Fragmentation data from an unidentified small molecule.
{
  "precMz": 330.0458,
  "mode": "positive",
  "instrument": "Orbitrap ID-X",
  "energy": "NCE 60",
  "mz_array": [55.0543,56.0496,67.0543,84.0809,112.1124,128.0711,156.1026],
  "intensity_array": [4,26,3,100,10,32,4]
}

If [M+H]+ is correct, the neutral compound is 330.0458 - 1.0073 = 329.0385 Da.
Elemental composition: C12H16BrN3O3, +3.1 ppm, RDBE 6.
Explained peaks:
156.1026 C8H14NO2+, loss of C4H3BrN2O
128.0711 C6H10NO2+, loss of C6H7BrN2O
112.1124 C7H14N+, loss of C5H3BrN2O3
84.0809 C5H10N+, loss of C7H7BrN2O3; tetrahydropyridinium (piperidine type)
56.0496 C3H6N+, loss of C9H11BrN2O3
55.0543 C4H7+, loss of C8H10BrN3O3
Fragmentation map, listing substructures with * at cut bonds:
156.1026 *C1CCCN(C(=O)OCC)C1
84.0809 *C1CCCN(*)C1
Note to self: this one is CCOC(=O)N1CCCC(Oc2ncc(Br)cn2)C1, C12H16BrN3O3.
